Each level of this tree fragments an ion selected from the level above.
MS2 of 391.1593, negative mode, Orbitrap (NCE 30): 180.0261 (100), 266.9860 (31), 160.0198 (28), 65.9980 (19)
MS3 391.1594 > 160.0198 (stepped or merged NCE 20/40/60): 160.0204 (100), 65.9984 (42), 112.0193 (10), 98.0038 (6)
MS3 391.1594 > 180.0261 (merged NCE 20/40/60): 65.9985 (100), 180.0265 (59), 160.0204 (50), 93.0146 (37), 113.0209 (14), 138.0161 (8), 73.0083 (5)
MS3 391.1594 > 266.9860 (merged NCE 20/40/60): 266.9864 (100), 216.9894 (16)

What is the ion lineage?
C19H21F2N4O3- -(C10H17N3O2)-> C9H4F2NO-
- Precursor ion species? [M-H]-
- Determine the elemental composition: C19H22F2N4O3
- Putative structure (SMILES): CC(C)C(=O)N1CCN(C(=O)NCc2cc(-c3ccc(F)cc3F)on2)CC1
